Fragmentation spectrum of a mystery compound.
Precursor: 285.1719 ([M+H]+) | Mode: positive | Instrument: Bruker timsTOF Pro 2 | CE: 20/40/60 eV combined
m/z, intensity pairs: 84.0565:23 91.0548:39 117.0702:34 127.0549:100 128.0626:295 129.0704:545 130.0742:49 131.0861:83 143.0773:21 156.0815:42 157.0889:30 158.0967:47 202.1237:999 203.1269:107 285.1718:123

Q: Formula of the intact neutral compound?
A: C16H20N4O
Q: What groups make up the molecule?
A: tertiary amine, benzene ring, morpholine
Q: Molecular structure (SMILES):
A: Cn1cnnc1CN1CCOC2(CCc3ccccc32)C1
Q: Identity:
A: 4'-[(4-methyl-4H-1,2,4-triazol-3-yl)methyl]-2,3-dihydrospiro[indene-1,2'-morpholine]
